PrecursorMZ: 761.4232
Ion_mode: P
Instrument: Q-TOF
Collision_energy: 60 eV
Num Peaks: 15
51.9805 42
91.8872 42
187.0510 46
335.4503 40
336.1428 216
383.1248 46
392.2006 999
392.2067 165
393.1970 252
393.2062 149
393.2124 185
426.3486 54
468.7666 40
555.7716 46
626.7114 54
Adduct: [2M+Na]+
Formula: C20H27N5O2
Groups: amide; benzene ring
Smiles: CC(C)(C)n1cc(C(=O)Nc2ccc(C(=O)N3CCCCCC3)cc2)nn1
